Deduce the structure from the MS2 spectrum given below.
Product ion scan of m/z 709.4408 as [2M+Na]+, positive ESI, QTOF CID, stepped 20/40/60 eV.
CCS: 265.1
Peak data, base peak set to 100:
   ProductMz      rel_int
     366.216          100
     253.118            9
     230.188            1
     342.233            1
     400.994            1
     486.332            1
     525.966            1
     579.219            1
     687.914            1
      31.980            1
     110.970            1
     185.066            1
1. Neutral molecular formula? C20H29N3O2
2. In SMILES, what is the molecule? O=C(CC1CCCCC1)NC1CCC(C(=O)Nc2ccncc2)CC1
